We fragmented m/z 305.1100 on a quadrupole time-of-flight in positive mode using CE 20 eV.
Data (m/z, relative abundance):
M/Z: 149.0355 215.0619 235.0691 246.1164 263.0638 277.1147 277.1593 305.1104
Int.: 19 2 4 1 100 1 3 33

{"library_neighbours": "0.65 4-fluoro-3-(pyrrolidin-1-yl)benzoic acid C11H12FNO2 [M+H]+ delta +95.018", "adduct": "[M+H-NH3]+", "formula": "C16H17F2N3O2", "groups": "amide; primary amine; benzene ring; pyridine; aryl fluoride", "smiles": "CCCOc1cncc(NC(=O)C(N)c2ccc(F)cc2F)c1"}
